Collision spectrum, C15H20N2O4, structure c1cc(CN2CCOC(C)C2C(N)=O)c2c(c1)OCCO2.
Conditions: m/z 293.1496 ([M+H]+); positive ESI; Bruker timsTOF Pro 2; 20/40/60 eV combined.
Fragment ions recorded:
Big peaks (30-100%): m/z 149.0614 [C9H9O2+]
Mid-size peaks (5-30%): m/z 77.0394 [C6H5+] / 105.0344 [C7H5O+] / 293.1503 [C15H21N2O4+]
Small peaks (0-5%): m/z 91.0551 [C7H7+] / 93.0706 [C7H9+] / 103.0552 [C8H7+] / 121.0658 [C8H9O+]
Ion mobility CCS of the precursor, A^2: 162.1
